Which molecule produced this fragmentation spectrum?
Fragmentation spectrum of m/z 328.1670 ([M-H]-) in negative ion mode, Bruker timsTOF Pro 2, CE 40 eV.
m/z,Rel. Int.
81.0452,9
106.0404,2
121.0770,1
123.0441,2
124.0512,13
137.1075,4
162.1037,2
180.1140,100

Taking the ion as [M-H]-, the neutral mass is 328.1670 + 1.0073 = 329.1743 Da.
Against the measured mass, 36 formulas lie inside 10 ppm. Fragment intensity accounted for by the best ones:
C18H23N3O3 +1.0 ppm, 100%
C11H23N9OS -1.1 ppm, 100%
C16H20FN7 -6.5 ppm, 100%
C14H19N9O +9.2 ppm, 100%
Tied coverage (C18H23N3O3 / C16H20FN7). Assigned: C18H23N3O3 | +1.0 ppm | RDBE 9
Working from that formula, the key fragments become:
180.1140 C9H14N3O-, loss of C9H8O2
137.1075 C8H13N2-, loss of C10H9NO3
124.0512 C5H6N3O-, loss of C13H16O2
81.0452 C4H5N2-, loss of C14H17NO3
Fragments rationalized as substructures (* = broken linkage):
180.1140 *NC(=O)c1cnn(C(C)(C)C)c1C
137.1075 *c1cnn(C(C)(C)C)c1C
124.0512 *NC(=O)c1cnn(*)c1C
81.0452 *c1cnn(*)c1C
So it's c1(C)c(C(=O)NCC(C(=O)O)c2ccccc2)cnn1C(C)(C)C, which fits C18H23N3O3.
